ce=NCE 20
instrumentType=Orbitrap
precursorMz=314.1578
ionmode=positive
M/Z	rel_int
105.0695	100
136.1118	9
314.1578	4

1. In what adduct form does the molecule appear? [M+H]+
2. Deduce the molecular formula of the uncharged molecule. C19H23NOS
3. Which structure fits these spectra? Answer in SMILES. Cc1cc(C)c(NC(=O)CSCc2ccccc2C)c(C)c1
